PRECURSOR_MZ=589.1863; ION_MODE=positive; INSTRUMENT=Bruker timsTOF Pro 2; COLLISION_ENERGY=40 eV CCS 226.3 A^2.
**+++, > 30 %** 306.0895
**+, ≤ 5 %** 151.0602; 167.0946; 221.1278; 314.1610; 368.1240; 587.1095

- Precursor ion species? [2M+Na]+
- State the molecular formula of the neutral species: C12H17N3O3S
- Can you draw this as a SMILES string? Cc1cccc(C(=O)N2CCN(S(N)(=O)=O)CC2)c1
